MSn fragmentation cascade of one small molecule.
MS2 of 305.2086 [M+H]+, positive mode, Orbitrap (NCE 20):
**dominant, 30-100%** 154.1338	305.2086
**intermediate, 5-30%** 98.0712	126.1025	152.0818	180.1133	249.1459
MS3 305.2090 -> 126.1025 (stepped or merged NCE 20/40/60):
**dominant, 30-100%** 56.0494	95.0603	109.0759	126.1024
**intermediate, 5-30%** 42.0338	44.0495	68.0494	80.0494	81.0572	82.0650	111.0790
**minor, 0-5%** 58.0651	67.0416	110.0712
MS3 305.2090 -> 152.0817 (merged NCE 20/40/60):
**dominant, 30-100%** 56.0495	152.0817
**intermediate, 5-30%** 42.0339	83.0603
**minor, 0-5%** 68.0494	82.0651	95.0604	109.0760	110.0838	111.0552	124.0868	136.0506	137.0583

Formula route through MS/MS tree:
C15H25N6O+ -(C9H13N3O)-> C6H12N3+
C15H25N6O+ -(C8H15N3)-> C7H10N3O+
What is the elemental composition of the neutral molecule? C15H24N6O
Putative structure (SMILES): CCC(C)n1nc(NC(=O)Nc2c(C)nn(C)c2C)cc1C
